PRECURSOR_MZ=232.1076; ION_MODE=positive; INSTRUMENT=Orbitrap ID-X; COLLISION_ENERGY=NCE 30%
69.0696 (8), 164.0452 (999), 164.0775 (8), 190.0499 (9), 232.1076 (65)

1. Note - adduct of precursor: [M+H]+
2. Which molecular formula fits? C12H13N3O2
3. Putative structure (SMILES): O=C(O)c1cnc2c(cnn2C2CCCC2)c1
4. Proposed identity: 1-cyclopentyl-1H-pyrazolo[3,4-b]pyridine-5-carboxylic acid
